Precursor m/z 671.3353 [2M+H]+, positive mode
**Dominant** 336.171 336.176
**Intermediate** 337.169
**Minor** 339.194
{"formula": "C20H21N3O2", "fragments": "336.171 C20H22N3O2+", "instrument": "Bruker timsTOF Pro 2", "collision_energy": "20 eV", "ccs": "261.6"}
